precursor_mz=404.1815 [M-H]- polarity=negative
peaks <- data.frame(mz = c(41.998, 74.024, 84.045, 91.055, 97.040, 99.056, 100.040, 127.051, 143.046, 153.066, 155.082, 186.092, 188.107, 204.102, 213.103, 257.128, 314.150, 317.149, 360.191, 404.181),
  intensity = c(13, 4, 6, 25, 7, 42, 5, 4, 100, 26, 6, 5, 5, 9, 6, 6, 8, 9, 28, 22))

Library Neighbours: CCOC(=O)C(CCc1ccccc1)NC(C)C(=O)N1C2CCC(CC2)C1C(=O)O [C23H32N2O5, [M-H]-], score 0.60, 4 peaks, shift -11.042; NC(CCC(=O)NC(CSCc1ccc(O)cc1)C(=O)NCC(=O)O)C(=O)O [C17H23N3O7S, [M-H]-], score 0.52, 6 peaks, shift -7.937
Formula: C20H27N3O6
Diagnostic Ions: 41.998 = cyanate
Rdbe: 9
Name: imidapril
Smiles: CCOC(=O)C(CCc1ccccc1)NC(C)C(=O)N1C(=O)N(C)CC1C(=O)O
Instrument: Orbitrap ID-X
Collision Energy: merged NCE 20/30/60
